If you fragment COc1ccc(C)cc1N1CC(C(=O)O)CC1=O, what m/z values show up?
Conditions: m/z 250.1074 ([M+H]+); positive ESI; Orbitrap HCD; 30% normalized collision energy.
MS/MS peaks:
big peaks (> 30 %)	150.091 [C9H12NO+]
mid-size peaks (5–30 %)	250.107 [C13H16NO4+],204.102 [C12H14NO2+],176.107 [C11H14NO+],135.067 [C8H9NO+]
small peaks (≤ 5 %)	232.096 [C13H14NO3+],163.062 [C9H9NO2+],162.054 [C9H8NO2+]
